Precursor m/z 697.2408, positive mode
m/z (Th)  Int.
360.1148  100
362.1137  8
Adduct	[2M+Na]+
Formula	C19H19N3OS
Instrument	Bruker timsTOF Pro 2
Collision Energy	20 eV
Ccs	268.3
